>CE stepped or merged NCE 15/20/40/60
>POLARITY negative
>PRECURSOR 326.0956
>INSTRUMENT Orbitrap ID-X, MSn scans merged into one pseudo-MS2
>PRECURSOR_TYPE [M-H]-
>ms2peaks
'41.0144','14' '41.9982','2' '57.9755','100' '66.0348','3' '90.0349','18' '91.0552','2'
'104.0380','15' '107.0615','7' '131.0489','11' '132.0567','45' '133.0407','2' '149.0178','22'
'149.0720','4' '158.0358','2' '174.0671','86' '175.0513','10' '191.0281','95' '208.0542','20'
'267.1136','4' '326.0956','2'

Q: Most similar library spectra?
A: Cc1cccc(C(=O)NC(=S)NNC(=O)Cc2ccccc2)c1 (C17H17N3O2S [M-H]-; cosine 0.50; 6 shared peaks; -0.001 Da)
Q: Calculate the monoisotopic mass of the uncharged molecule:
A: 327.1041
Q: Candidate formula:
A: C17H17N3O2S
Q: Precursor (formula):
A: C17H16N3O2S-
Q: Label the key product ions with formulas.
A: 191.0281 C9H7N2OS-; 149.0178 C7H5N2S-; 57.9755 CNS-
Q: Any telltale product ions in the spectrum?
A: 41.9982 = cyanate
Q: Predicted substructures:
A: amide; aniline nitrogen; benzene ring
Q: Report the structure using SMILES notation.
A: CC(=O)Nc1cccc(NC(=S)NC(=O)Cc2ccccc2)c1
